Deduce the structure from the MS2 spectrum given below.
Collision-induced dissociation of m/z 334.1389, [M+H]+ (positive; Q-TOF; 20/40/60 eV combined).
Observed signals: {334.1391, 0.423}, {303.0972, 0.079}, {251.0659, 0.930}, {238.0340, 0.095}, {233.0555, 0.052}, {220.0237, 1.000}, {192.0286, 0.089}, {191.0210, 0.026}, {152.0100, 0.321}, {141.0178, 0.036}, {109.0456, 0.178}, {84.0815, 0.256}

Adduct [M+H]+ -> M = 334.1389 - 1.0073 = 333.1316 Da
Elemental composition C17H20FN3OS (+1.5 ppm, RDBE 9), picked from 52 formulas within 10 ppm.
Fragment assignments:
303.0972 C16H16FN2OS+, loss of methylamine (CH5N)
251.0659 C12H12FN2OS+, loss of C5H9N
238.0340 C14H8NOS+, loss of C3H13FN2
220.0237 C11H7FNOS+, loss of C6H14N2
192.0286 C10H7FNS+, loss of C7H14N2O
109.0456 C7H6F+, loss of C10H15N3OS; fluorobenzyl
84.0815 C5H10N+, loss of C12H11FN2OS; tetrahydropyridinium (piperidine type)
Parts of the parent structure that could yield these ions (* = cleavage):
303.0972 *C1CCN(C(=O)c2csc(Cc3ccccc3F)n2)CC1
220.0237 *C(=O)c1csc(Cc2ccccc2F)n1
192.0286 *c1csc(Cc2ccccc2F)n1
109.0456 *Cc1ccccc1F
The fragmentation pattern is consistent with CNC1CCN(C(=O)c2csc(Cc3ccccc3F)n2)CC1, formula C17H20FN3OS.
